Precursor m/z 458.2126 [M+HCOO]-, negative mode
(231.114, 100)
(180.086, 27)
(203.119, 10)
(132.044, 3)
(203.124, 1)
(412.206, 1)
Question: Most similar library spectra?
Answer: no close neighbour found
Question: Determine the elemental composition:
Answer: C23H31N3O2S
Question: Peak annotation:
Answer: 231.114 C13H15N2O2-, 203.119 C12H15N2O-, 180.086 C10H14NS-, 132.044 C8H6NO-
Question: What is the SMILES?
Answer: CCC(C)NC(=O)c1cccc(CNC(=O)c2ccc(CN3CCCCC3)s2)c1
Question: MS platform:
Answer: Bruker timsTOF Pro 2
Question: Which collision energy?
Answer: 40 eV
Question: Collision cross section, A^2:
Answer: 223.5
